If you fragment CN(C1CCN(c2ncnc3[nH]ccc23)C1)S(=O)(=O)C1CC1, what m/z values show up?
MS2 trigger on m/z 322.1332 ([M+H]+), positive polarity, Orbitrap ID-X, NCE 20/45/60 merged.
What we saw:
70.065 9 C4H8N+
84.081 2 C5H10N+
119.048 2 C6H5N3+
120.055 6 C6H6N3+
147.066 35 C7H7N4+
148.074 18 C7H8N4+
159.066 6 C8H7N4+
161.082 2 C8H9N4+
170.071 3 C10H8N3+
172.074 3 C9H8N4+
173.082 3 C9H9N4+
174.090 2 C9H10N4+
174.103 2
187.098 20 C10H11N4+
188.106 2 C10H12N4+
202.109 6 C10H12N5+
216.124 2 C11H14N5+
322.133 100 C14H20N5O2S+
